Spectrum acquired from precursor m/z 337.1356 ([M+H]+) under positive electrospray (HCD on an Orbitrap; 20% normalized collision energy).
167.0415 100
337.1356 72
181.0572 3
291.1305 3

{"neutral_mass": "336.1285", "candidate_formulas": "C17H18F2N2O3 (-0.7 ppm), C22H21ClO (+0.7 ppm), C14H22ClF5O (+1.2 ppm), C9H20ClF3N6O2 (-1.5 ppm); 32 CHNOPSFCl formulas within 5 ppm", "formula": "C17H18F2N2O3", "fragments": "167.0415 C8H5F2N2+", "smiles": "c1(F)cc(C#N)cc(F)c1N1CCC(C2CCC(C(=O)O)O2)CC1"}
